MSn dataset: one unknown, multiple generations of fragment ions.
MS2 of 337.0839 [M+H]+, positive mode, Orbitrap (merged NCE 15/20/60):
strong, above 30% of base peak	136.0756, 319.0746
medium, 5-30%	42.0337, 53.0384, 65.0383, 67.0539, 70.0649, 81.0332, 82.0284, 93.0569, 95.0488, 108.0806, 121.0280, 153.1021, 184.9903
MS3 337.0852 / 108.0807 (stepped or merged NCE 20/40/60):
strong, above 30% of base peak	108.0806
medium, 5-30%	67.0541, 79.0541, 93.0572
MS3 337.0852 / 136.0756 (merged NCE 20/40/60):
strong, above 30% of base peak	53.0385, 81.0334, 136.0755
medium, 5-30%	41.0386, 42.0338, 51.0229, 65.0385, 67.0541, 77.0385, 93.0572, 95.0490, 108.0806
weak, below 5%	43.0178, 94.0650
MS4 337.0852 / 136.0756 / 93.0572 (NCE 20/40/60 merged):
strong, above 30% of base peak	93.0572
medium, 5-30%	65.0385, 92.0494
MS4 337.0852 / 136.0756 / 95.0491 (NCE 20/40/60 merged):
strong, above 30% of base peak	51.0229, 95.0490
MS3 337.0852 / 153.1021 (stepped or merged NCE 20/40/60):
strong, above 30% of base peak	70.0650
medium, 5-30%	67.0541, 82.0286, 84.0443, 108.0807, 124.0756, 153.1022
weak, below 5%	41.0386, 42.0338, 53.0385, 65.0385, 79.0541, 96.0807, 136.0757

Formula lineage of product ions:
C15H17N2O5S+, minus C8H7NO5S gives C7H10N+
C15H17N2O5S+, minus C7H7NO4S gives C8H10NO+, minus C2H3O gives C6H7N+
C15H17N2O5S+, minus C7H7NO4S gives C8H10NO+, minus C2H3N gives C6H7O+
C15H17N2O5S+, minus C7H4O4S gives C8H13N2O+
Formula: C15H16N2O5S
Smiles: Cc1cc(C2CCCN2S(=O)(=O)c2ccccc2C(=O)O)on1
